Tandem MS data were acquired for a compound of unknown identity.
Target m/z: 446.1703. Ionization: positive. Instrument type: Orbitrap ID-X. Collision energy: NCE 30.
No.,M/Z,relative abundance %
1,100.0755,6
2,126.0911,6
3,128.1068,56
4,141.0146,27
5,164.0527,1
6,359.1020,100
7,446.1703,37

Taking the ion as [M+H]+, the neutral mass is 446.1703 - 1.0073 = 445.1630 Da.
Of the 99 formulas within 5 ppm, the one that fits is C23H25F2N3O2S (-1.2 ppm, RDBE 12).
Top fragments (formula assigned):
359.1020 C19H17F2N2OS+, loss of morpholine (C4H9NO)
141.0146 C7H3F2O+, loss of C16H23N3OS
128.1068 C7H14NO+, loss of C16H12F2N2OS
126.0911 C7H12NO+, loss of C16H14F2N2OS
100.0755 C5H10NO+, loss of C18H16F2N2OS; methylene-morpholinium
Fragment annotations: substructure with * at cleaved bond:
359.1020 *CCCN(C(=O)c1ccc(F)cc1F)c1nc2c(C)ccc(C)c2s1
141.0146 *C(=O)c1ccc(F)cc1F
128.1068 *CCCN1CCOCC1
126.0911 *CCCN1CCOCC1
Taken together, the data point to Cc1ccc(C)c2sc(N(CCCN3CCOCC3)C(=O)c3ccc(F)cc3F)nc12 (C23H25F2N3O2S).
